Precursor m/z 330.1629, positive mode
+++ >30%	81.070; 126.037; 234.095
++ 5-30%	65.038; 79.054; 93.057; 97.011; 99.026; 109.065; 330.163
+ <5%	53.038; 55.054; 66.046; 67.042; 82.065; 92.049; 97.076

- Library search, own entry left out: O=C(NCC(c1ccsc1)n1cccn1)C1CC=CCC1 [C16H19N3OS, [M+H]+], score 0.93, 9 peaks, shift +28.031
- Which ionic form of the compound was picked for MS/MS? [M+H]+
- Monoisotopic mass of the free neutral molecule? 329.1562
- Formulas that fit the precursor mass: C8H21F2N9OS (-0.5 ppm), C10H19N9O4 (-1.1 ppm), C18H23N3OS (-1.7 ppm), C13H23F4N3S (+2.3 ppm), C19H24NO2P (+3.5 ppm); 19 CHNOPSFCl formulas within 5 ppm
- Formula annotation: C18H23N3OS
- Can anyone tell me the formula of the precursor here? C18H24N3OS+
- What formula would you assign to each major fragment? 234.095 C13H16NOS+, 126.037 C6H8NS+, 109.065 C7H9O+, 99.026 C5H7S+, 97.011 C5H5S+, 93.057 C6H7N+, 81.070 C6H9+, 79.054 C6H7+
- Molecular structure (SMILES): n1(C(CNC(=O)C2CC=CCC2)c2cccs2)nc(C)cc1C
- Which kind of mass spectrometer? Orbitrap ID-X, MSn scans merged into one pseudo-MS2
- Which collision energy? NCE 15/20/40/60 merged
